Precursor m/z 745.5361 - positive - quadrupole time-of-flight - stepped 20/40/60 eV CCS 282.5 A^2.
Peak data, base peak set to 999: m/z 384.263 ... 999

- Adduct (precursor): [2M+Na]+
- Best-fit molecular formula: C21H35N3O2
- In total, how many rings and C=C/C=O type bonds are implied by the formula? 6
